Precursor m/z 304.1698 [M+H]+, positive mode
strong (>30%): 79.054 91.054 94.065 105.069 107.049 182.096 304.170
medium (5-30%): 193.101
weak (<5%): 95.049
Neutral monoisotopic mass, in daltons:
303.1623
Anyone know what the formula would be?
C21H21NO
Peak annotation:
182.096 C13H12N+, 107.049 C7H7O+, 105.069 C8H9+, 94.065 C6H8N+, 79.054 C6H7+
Diagnostic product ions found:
91.054 = benzyl/tropylium
Predicted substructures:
alcohol, aniline nitrogen, benzene ring
Write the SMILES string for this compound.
OC(CC(Nc1ccccc1)c1ccccc1)c1ccccc1
Instrument:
Orbitrap ID-X
Collision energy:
merged NCE 20/30/45/60
